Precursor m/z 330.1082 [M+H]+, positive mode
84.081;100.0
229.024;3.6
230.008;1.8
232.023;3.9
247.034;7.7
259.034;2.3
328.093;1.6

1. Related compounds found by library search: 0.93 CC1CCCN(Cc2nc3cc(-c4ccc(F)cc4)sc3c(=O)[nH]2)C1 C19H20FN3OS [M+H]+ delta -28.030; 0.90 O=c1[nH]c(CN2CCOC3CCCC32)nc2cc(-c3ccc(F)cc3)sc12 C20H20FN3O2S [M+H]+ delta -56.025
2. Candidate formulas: C15H21FNO2PS (-1.6 ppm), C11H24ClN3O2S2 (+3.3 ppm), C17H16FN3OS (+3.4 ppm), C15H16N5O2P (-9.8 ppm); 62 CHNOPSFCl formulas within 10 ppm
3. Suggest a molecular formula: C17H16FN3OS
4. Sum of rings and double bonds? 11
5. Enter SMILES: O=c1[nH]c(CN2CCCC2)nc2cc(-c3ccc(F)cc3)sc12
6. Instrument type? Bruker timsTOF Pro 2
7. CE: 40 eV
8. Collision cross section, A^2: 180.7
